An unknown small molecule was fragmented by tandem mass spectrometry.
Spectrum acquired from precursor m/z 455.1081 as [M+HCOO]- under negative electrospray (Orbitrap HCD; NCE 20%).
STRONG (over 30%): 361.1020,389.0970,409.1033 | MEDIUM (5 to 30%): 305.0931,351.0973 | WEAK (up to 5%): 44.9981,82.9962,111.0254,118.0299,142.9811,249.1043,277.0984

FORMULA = C22H19FN2O3S
SMILES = O=C(COc1ccccc1F)Nc1ccc2c(c1)CN(C(=O)c1cccs1)CC2
